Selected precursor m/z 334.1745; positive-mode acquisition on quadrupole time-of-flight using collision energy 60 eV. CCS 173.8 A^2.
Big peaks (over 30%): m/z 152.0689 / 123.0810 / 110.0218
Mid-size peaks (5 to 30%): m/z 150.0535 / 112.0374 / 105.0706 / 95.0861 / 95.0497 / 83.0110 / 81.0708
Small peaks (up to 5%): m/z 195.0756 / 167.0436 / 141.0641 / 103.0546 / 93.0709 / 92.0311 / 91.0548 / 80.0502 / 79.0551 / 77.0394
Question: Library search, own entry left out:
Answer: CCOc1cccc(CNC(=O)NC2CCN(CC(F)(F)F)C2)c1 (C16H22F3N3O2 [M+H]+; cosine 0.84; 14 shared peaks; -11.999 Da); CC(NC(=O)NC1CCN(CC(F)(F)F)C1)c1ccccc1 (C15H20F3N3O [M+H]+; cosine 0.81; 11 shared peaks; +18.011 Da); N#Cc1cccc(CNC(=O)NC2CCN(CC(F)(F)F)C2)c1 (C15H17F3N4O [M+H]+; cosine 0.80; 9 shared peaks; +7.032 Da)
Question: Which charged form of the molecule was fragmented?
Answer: [M+H]+
Question: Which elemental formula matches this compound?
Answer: C15H22F3N3O2
Question: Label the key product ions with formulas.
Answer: 152.0689 C6H9F3N+; 123.0810 C8H11O+; 110.0218 C3H3F3N+; 95.0861 C7H11+; 83.0110 C2H2F3+
Question: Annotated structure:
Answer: Cc1cc(C(C)NC(=O)NC2CCN(CC(F)(F)F)C2)c(C)o1
